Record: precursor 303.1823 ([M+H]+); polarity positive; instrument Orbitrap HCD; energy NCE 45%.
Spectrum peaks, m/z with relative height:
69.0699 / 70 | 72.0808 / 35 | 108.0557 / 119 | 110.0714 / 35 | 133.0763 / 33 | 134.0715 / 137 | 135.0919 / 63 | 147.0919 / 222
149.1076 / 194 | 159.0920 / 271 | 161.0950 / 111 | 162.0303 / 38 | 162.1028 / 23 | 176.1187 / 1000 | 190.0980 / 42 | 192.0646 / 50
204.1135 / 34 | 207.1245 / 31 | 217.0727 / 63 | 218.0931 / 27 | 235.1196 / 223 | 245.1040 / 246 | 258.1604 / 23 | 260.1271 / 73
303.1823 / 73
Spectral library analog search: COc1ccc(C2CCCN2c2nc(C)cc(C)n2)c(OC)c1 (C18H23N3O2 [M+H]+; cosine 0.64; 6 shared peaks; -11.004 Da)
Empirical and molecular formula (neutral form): C16H22N4O2
Fragment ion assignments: 245.1040 C12H13N4O2+; 176.1187 C10H14N3+; 159.0920 C10H11N2+
